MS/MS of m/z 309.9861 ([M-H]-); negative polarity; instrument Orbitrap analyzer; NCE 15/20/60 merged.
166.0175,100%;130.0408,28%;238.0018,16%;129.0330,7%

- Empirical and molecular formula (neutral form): C11H6ClN3O6
- Formula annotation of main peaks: 238.0018 C9H5ClN3O3-, 166.0175 C7H5ClN3-, 130.0408 C7H4N3-, 129.0330 C7H3N3-
- Best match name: Lodoxamide
- SMILES: C(=O)(Nc1cc(C#N)cc(NC(=O)C(=O)O)c1Cl)C(=O)O
